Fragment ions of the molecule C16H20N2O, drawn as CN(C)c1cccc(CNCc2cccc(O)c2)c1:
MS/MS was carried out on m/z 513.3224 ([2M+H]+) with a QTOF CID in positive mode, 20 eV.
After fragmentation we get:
Strong [> 30 %]: 257.165 [C16H21N2O+]
Medium [5–30 %]: 134.098 [C9H12N+]
Collision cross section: 220.5
